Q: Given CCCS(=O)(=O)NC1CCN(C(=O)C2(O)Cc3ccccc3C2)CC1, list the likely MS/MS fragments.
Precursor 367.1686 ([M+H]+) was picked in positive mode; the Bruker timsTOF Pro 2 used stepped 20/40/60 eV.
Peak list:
strong (>30%): 367.1696 233.0959 84.0807
medium (5-30%): 235.0924 207.1166 190.0905 143.0495 133.0651 127.0870 124.0429 115.0546 110.0604 105.0701 99.0556 82.0653 67.0543
CCS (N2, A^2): 189.6
